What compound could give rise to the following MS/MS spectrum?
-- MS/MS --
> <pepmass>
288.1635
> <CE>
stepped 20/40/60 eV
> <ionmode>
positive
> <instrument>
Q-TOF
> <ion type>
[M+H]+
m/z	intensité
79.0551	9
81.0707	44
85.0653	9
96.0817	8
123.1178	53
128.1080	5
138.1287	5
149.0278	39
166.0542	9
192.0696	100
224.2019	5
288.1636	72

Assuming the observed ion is [M+H]+, M is 288.1635 - 1.0073 = 287.1562 Da.
Of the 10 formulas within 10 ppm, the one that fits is C14H25NO3S (+2.5 ppm, RDBE 3).
Here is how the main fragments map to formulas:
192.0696 C7H14NO3S+, loss of C7H12
166.0542 C5H12NO3S+, loss of C9H14
149.0278 C5H9O3S+, loss of C9H17N
138.1287 C9H16N+, loss of C5H10O3S
123.1178 C9H15+, loss of C5H11NO3S
96.0817 C6H10N+, loss of C8H16O3S
85.0653 C5H9O+, loss of C9H17NO2S
81.0707 C6H9+, loss of C8H17NO3S
79.0551 C6H7+, loss of C8H19NO3S
The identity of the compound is CC1CC2CCCCC2N1S(=O)(=O)CC1CCCO1, formula C14H25NO3S.
